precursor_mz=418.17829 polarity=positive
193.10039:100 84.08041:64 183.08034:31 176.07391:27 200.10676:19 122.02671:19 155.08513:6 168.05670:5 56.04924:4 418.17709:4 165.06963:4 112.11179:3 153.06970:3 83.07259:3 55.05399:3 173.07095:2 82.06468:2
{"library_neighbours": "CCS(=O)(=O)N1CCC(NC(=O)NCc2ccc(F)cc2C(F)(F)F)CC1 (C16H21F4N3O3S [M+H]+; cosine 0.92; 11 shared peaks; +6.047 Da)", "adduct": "[M+H]+", "candidate_formulas": "C11H25F2N9O4S (-2.0 ppm), C24H24ClN5 (-2.4 ppm), C21H27N3O4S (-2.9 ppm); 66 CHNOPSFCl formulas within 5 ppm", "formula": "C21H27N3O4S", "precursor_ion": "C21H28N3O4S+", "diagnostic_ions": "84.08041 = tetrahydropyridinium (piperidine type)", "smiles": "CCS(=O)(=O)N1CCC(NC(=O)NCc2cccc(Oc3ccccc3)c2)CC1", "instrument": "Orbitrap ID-X", "collision_energy": "stepped or merged NCE 15/20/60"}
